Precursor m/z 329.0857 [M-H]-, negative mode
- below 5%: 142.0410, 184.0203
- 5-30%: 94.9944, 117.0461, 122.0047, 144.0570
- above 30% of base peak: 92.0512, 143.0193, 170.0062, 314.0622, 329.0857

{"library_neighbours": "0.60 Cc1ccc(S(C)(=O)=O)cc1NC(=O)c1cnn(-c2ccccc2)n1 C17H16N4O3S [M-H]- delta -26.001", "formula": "C16H12F2N4O2", "fragments": "314.0622 C15H8F2N4O2-; 170.0062 C7H2F2NO2-; 122.0047 C6HFNO-", "smiles": "COc1c(F)cc(NC(=O)c2cnn(-c3ccccc3)n2)cc1F", "instrument": "Bruker timsTOF Pro 2", "collision_energy": "stepped 20/40/60 eV", "ccs": "178.6"}
